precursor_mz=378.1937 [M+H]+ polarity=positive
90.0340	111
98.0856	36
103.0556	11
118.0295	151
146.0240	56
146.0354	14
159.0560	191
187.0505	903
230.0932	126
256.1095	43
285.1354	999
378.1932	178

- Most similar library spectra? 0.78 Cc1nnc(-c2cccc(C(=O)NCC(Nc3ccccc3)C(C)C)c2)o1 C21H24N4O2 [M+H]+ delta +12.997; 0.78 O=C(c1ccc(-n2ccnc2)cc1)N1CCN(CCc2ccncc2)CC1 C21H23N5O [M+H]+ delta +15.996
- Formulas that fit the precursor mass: C21H23N5O2 (+3.3 ppm), C18H27N5O2S (-5.6 ppm), C16H21F2N9 (-6.3 ppm); 58 CHNOPSFCl formulas within 10 ppm
- Neutral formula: C21H23N5O2
- What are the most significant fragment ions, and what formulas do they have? 285.1354 C15H17N4O2+; 230.0932 C12H12N3O2+; 187.0505 C10H7N2O2+; 159.0560 C9H7N2O+; 118.0295 C7H4NO+
- Functional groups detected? amide; tertiary amine; benzene ring; pyridine; piperazine
- Output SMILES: Cc1nnc(-c2cccc(C(=O)N3CCN(CCc4ccncc4)CC3)c2)o1
- Which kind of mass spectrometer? Bruker timsTOF Pro 2
- Energy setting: stepped 20/40/60 eV
- Collision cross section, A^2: 183.8
